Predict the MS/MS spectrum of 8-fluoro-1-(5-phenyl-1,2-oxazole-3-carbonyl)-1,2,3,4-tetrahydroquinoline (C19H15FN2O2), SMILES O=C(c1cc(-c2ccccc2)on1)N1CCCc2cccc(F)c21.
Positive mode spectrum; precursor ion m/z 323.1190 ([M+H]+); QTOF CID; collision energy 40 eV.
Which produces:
MZ = np.array([77.040, 105.034, 116.050, 150.036, 150.072, 172.040, 178.067, 190.050])
intensity = np.array([12.3, 73.0, 20.6, 9.4, 36.8, 100.0, 68.1, 7.7])
label = ["", "", "", "C8H5FNO+", "C9H9FN+", "C10H6NO2+", "C10H9FNO+", ""]
CCS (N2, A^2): 172.8
